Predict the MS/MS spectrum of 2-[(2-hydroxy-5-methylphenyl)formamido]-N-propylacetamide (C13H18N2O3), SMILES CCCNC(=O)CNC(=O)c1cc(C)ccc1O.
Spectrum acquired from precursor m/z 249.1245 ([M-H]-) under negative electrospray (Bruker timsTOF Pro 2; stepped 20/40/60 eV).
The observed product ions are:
strong (>30%): 249.1246 [C13H17N2O3-] 107.0503 [C7H7O-]
medium (5-30%): 192.1027 164.0718 [C9H10NO2-] 116.0507 [C8H6N-] 74.0248 115.0877 [C5H11N2O-] 132.0452 [C8H6NO-]
weak (<5%): 105.0345 [C7H5O-] 118.0662 [C8H8N-] 106.0422 [C7H6O-] 146.0615 [C9H8NO-] 135.0453 [C8H7O2-] 141.0665 [C6H9N2O2-] 190.0506 [C10H8NO3-] 77.0397 [C6H5-]
Collision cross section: 160.3
